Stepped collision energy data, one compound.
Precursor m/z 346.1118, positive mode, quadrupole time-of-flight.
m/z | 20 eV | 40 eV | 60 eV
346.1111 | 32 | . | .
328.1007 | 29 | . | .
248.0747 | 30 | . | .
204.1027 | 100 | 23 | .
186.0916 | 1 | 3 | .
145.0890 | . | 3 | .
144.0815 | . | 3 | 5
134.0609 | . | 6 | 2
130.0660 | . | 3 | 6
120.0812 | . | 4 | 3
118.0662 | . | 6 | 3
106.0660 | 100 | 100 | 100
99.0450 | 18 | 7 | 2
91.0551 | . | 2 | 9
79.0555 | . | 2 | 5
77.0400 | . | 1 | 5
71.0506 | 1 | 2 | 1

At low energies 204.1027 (C12H14NO2+) dominates the spectrum; 106.0660 (C7H8N+) does so at high energies.
adduct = [M+H]+
fragments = 328.1007 C18H18NO3S+, 248.0747 C13H14NO2S+, 204.1027 C12H14NO2+, 106.0660 C7H8N+, 99.0450 C5H7O2+
formula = C18H19NO4S
smiles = C1COCC1C(=O)Nc1ccccc1CS(=O)(=O)c1ccccc1
